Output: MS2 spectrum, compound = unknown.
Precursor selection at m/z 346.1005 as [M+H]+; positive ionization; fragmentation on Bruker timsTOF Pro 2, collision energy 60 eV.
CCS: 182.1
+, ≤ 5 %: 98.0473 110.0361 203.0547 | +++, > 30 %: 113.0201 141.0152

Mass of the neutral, [M+H]+ basis: 346.1005 - 1.0073 = 345.0932 Da
Accurate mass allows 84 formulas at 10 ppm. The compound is C17H13F2N3O3 (+2.1 ppm, 12 rings plus double bonds).
Sub-formulas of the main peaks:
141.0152 C7H3F2O+, loss of C10H11N3O2
113.0201 C6H3F2+, loss of C11H11N3O3
Substructures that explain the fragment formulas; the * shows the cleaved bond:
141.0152 *C(=O)c1cc(F)ccc1F
113.0201 *c1cc(F)ccc1F
Taken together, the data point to Cc1noc(COc2ccc(NC(=O)c3cc(F)ccc3F)cc2)n1 (C17H13F2N3O3).
